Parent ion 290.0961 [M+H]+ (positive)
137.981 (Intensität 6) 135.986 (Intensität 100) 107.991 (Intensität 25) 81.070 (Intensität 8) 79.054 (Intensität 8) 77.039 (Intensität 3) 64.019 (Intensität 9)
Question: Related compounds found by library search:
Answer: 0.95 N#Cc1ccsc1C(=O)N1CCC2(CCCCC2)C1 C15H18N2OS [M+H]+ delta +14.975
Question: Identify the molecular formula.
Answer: C14H15N3O2S
Question: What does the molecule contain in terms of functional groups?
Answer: amide; lactam; nitrile; piperazine; thiophene
Question: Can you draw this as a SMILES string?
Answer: N#Cc1csc(C(=O)N2CC(=O)NC3CCCCC32)c1
Question: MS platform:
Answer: Bruker timsTOF Pro 2
Question: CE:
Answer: 60 eV
Question: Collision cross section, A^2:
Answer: 173.2
